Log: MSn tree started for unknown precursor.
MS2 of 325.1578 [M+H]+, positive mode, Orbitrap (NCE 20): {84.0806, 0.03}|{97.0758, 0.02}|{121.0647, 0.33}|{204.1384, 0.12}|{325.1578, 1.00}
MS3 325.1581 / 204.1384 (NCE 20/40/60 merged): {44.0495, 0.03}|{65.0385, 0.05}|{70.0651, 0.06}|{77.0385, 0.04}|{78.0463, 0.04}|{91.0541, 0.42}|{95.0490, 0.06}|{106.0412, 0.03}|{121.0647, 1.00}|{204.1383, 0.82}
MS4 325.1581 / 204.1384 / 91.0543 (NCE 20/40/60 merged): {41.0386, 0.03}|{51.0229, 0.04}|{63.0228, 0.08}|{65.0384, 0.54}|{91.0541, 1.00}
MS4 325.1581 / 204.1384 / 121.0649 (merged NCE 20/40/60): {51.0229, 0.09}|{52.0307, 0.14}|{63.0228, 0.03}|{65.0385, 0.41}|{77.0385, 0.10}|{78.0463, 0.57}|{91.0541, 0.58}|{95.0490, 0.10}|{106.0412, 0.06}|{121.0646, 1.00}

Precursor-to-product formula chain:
C16H25N2O3S+, minus C3H7NO2S gives C13H18NO+, minus C6H11NO gives C7H7+
C16H25N2O3S+, minus C3H7NO2S gives C13H18NO+, minus C5H9N gives C8H9O+
Empirical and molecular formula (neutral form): C16H24N2O3S
Which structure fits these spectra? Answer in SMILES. COc1cccc(CN2CCCC(NS(=O)(=O)C3CC3)C2)c1
